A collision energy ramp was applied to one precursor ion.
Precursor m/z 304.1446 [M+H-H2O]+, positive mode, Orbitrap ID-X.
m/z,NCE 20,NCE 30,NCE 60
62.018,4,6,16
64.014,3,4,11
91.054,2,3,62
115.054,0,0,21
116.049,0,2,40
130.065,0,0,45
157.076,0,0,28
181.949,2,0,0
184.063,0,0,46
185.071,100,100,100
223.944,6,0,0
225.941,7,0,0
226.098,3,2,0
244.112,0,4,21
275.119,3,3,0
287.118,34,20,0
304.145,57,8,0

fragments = 287.118 C19H15N2O+, 185.071 C11H9N2O+, 184.063 C11H8N2O+, 157.076 C10H9N2+, 130.065 C9H8N+, 116.049 C8H6N+, 115.054 C9H7+, 91.054 C7H7+
formula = C19H19N3O2
smiles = OC(CNCc1cccc(Oc2ncccn2)c1)c1ccccc1
